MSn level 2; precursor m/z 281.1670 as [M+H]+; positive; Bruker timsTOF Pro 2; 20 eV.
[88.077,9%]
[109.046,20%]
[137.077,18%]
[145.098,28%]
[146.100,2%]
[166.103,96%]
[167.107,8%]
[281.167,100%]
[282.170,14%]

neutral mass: 280.1587
candidate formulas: C15H21FN2O2 (+3.6 ppm), C15H24N2OS (-4.3 ppm), C12H25FN2O2S (-8.4 ppm); 13 CHNOPSFCl formulas within 10 ppm
formula: C15H21FN2O2
smiles: CC(Cc1ccccc1F)NCC(=O)N1CCOCC1
